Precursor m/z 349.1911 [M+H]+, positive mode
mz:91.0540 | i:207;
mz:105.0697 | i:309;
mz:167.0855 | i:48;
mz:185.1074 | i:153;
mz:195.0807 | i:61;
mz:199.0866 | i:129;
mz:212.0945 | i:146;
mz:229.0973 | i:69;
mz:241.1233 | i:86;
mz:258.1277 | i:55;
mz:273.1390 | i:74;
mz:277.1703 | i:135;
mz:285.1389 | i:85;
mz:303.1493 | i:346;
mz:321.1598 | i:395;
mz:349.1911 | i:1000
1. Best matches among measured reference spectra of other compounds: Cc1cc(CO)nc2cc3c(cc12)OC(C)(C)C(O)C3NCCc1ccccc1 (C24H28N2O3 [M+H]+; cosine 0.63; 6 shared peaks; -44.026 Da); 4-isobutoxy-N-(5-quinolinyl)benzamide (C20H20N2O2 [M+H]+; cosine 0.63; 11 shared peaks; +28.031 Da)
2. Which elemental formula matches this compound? C22H24N2O2
3. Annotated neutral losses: C2H4 (ethylene) to 321.1598; C2H6O (ethanol) to 303.1493
4. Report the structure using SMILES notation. CCOC(=O)c1cnc2c(C)cc(C)cc2c1NCCc1ccccc1
5. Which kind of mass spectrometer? Orbitrap ID-X
6. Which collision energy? stepped or merged NCE 20/30/45/60
